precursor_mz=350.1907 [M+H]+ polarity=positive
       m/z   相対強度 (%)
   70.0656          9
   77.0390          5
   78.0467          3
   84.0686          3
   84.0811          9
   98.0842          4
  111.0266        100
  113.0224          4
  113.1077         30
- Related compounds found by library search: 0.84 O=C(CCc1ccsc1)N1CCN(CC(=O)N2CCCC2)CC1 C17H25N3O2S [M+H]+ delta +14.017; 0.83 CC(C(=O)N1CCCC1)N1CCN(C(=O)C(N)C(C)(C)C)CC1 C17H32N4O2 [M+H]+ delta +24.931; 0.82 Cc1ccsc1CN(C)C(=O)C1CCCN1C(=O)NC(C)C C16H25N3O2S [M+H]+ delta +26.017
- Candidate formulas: C17H32ClNO2S (-2.3 ppm), C18H27N3O2S (+2.9 ppm), C17H29ClFNO3 (+4.1 ppm), C14H27N3O7 (-4.2 ppm), C18H24FN3O3 (+9.3 ppm); 38 CHNOPSFCl formulas within 10 ppm
- Formula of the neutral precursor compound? C18H27N3O2S
- Parent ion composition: C18H28N3O2S+
- Top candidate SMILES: Cc1ccc(CCC(=O)N2CCN(C(C)C(=O)NC3CC3)CC2)s1
- MS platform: Bruker timsTOF Pro 2
- Collision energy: 60 eV
- CCS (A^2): 183.4
